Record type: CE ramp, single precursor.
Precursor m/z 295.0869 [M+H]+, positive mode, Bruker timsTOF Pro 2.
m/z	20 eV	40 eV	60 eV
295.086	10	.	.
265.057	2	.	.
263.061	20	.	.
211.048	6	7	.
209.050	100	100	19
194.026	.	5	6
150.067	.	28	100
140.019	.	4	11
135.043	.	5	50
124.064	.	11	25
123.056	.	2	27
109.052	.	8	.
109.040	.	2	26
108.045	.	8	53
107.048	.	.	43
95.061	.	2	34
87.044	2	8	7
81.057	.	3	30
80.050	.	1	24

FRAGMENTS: 263.061 C11H11N4O2S+, 209.050 C8H9N4OS+, 108.045 C6H6NO+, 81.057 C5H7N+, 80.050 C5H6N+
FORMULA: C12H14N4O3S
SMILES: COC(=O)CCSc1nncn1-c1ccc(OC)nc1
NAME: methyl 3-{[4-(6-methoxypyridin-3-yl)-4H-1,2,4-triazol-3-yl]sulfanyl}propanoate
